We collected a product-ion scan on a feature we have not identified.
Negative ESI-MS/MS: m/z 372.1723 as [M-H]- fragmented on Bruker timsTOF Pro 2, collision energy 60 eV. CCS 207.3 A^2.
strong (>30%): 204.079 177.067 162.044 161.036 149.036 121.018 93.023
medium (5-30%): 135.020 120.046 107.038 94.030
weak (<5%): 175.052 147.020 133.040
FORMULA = C23H23N3O2
SMILES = O=C(c1ccc(O)nc1)N1CCN(C(c2ccccc2)c2ccccc2)CC1
NAME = 5-[4-(diphenylmethyl)piperazine-1-carbonyl]pyridin-2-ol
